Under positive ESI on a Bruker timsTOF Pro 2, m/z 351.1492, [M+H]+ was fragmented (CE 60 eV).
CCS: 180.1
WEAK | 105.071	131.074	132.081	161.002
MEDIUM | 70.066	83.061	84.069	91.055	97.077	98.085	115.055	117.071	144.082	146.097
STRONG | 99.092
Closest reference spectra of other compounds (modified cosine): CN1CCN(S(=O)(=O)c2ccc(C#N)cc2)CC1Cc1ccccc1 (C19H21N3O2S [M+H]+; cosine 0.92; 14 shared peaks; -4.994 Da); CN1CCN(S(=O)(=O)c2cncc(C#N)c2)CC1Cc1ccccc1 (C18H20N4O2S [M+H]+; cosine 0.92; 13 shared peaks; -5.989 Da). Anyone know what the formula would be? C16H22N4O3S. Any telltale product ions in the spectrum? 91.055 = benzyl/tropylium. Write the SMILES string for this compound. Cc1onc(N)c1S(=O)(=O)N1CCN(C)C(Cc2ccccc2)C1.
